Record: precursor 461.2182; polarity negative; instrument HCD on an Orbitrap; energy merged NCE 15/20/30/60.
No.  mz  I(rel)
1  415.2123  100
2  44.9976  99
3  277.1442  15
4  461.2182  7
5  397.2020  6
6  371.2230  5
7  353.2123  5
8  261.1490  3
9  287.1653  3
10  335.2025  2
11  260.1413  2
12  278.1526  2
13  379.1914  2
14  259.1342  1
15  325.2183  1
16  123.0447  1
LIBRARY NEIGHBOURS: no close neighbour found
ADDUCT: [M+HCOO]-
CANDIDATE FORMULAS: C24H32O6 (+0.3 ppm), C17H30ClFN8O (-3.6 ppm), C17H29FN6O5 (+4.0 ppm); 48 CHNOPSFCl formulas within 5 ppm
FORMULA: C24H32O6
NEUTRAL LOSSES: CH2O2 (formic acid from the adduct) to 415.2123
CLASS: Steroids and steroid derivatives
NP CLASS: Terpenoids; Steroids
SMILES: CC12CCC(O)CC1CCC1C2C(=O)C(O)C2(C)C(c3ccc(=O)oc3)CCC12O
REPORTED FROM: Bufo gargarizans, Bufo bufo
